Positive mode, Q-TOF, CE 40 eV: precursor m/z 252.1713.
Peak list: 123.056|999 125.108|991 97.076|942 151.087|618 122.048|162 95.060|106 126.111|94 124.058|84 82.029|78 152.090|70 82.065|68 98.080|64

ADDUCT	[M+H]+
FORMULA	C13H21N3O2
SMILES	C1CCC(CNC(=O)c2c(C)nn(CC)c2C)O1
NAME	1-ethyl-3,5-dimethyl-N-[(oxolan-2-yl)methyl]-1H-pyrazole-4-carboxamide
